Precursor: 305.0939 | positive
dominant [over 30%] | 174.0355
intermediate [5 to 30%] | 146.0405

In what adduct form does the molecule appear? [M+H]+. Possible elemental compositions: C15H13FN2O4 (+2.3 ppm), C10H19F2O6P (-6.9 ppm), C11H22Cl2O5 (+7.2 ppm); 61 CHNOPSFCl formulas within 10 ppm. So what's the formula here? C15H13FN2O4. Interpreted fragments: 174.0355 C10H5FNO+; 146.0405 C9H5FN+. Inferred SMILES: O=C(O)C1COCCN1C(=O)c1cc(F)cc2cccnc12. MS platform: Bruker timsTOF Pro 2. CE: 40 eV. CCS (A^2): 162.6.
